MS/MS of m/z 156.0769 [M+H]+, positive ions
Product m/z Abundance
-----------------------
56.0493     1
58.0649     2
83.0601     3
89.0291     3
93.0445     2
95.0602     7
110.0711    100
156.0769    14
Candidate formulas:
C6H9N3O2 (+0.9 ppm)
Predicted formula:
C6H9N3O2
Which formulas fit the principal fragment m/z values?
110.0711 C5H8N3+; 95.0602 C5H7N2+
From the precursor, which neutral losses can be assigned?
CH2O2 (formic acid (or H2O + CO)) to 110.0711
In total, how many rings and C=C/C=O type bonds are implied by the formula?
4
Any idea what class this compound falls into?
Amino acids, peptides, and analogues
Natural-product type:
Amino acids and Peptides; Small peptides; Aminoacids
Structure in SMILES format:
NC(Cc1cnc[nH]1)C(=O)O
Compound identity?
L-histidine
Known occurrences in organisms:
Caenorhabditis elegans, Phaseolus vulgaris and others
MS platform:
Orbitrap ID-X
Energy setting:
NCE 20
